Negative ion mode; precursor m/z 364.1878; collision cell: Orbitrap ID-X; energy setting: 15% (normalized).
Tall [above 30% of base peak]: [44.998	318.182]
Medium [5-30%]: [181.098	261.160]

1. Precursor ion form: [M+HCOO]-
2. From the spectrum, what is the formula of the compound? C17H25N3O3
3. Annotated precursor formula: C18H26N3O5-
4. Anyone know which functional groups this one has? amide, pyridine
5. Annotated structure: CCc1cc(C(=O)N(CC(=O)NC)CC2CCC2)cn(C)c1=O
